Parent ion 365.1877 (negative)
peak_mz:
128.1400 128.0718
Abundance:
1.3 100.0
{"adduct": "[M-H]-", "formula": "C22H26N2O3", "precursor_ion": "C22H25N2O3-", "fragments": "128.0718 C6H10NO2-", "smiles": "O=C(O)C1CCN(C(=O)NCCC(c2ccccc2)c2ccccc2)CC1", "instrument": "Bruker timsTOF Pro 2", "collision_energy": "40 eV", "ccs": "190.5"}
